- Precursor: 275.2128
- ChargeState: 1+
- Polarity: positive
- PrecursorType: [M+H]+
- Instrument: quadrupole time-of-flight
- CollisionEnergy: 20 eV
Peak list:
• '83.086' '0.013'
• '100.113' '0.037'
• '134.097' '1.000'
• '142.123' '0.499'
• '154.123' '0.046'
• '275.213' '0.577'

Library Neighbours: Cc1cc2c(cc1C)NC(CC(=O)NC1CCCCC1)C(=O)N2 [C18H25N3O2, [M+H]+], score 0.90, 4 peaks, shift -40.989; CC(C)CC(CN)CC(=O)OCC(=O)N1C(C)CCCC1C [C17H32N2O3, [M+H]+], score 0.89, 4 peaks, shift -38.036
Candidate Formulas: C14H27FN2O2 (-0.5 ppm), C17H26N2O (+3.7 ppm), C14H30N2OS (-8.6 ppm), C10H23FN8 (+9.3 ppm); 6 CHNOPSFCl formulas within 10 ppm
Formula: C17H26N2O
Fragments: 154.123 C9H16NO+, 142.123 C8H16NO+, 134.097 C9H12N+, 100.113 C6H14N+
Rdbe: 6
Groups: amide; aniline nitrogen; benzene ring
Smiles: C1(NC(=O)CCNc2cc(C)cc(C)c2)CCCCC1
Name: N-cyclohexyl-3-[(3,5-dimethylphenyl)amino]propanamide
